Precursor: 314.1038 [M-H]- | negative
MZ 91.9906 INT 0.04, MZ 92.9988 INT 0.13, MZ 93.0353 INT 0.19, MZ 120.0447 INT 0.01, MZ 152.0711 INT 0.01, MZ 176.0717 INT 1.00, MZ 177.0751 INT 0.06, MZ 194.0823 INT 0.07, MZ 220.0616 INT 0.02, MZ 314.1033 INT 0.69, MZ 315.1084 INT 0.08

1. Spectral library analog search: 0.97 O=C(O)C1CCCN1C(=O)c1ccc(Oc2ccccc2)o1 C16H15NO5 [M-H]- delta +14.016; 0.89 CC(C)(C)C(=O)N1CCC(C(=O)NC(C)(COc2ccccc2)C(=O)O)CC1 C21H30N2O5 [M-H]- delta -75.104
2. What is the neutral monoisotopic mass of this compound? 315.1107
3. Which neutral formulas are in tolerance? C17H17NO5 (+1.3 ppm), C9H21N3O7S (+3.3 ppm), C7H16ClF2N9O (-7.5 ppm); 47 CHNOPSFCl formulas within 10 ppm
4. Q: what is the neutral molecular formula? C17H17NO5
5. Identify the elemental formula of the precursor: C17H16NO5-
6. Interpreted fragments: 176.0717 C10H10NO2-, 93.0353 C6H5O-, 92.9988 C5HO2-
7. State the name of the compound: 1-(5-phenoxyfuran-2-carbonyl)piperidine-2-carboxylic acid
8. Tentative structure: OC(=O)C1CCCCN1C(=O)c1ccc(Oc2ccccc2)o1
9. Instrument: Bruker timsTOF Pro 2
10. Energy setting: 20/40/60 eV combined
11. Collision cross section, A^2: 176.4
